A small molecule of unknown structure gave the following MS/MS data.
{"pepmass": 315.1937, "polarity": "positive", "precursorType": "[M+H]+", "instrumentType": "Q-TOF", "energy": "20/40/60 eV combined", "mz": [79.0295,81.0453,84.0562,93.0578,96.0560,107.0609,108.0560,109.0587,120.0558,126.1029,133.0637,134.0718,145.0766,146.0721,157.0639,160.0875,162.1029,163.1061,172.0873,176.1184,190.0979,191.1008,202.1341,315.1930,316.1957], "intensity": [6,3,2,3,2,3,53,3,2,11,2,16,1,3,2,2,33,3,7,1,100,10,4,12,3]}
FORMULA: C16H22N6O
SMILES: CCCc1cc(NC(=O)C2CCN(c3cnccn3)CC2)n[nH]1
NAME: N-(5-propyl-1H-pyrazol-3-yl)-1-(pyrazin-2-yl)piperidine-4-carboxamide
